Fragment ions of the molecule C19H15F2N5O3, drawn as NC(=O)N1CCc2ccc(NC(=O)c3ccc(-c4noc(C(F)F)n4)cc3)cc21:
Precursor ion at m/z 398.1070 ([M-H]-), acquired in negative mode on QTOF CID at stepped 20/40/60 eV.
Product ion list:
major (30-100%): 398.108; 355.101; 275.093; 119.006
moderate (5-30%): 117.046; 249.091; 116.038; 277.110; 159.056; 276.102
minor (0-5%): 195.036; 157.042
